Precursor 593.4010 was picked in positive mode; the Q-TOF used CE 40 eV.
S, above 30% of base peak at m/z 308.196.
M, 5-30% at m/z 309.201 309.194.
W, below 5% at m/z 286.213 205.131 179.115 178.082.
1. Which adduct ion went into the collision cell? [2M+Na]+
2. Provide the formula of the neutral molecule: C14H27N3O3
3. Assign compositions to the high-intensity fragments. 205.131 C10H18N2NaO+, 179.115 C8H16N2NaO+
4. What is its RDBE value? 3
5. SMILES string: CCN(CC(=O)O)C1CC(NC(=O)CN(C)C(C)C)C1
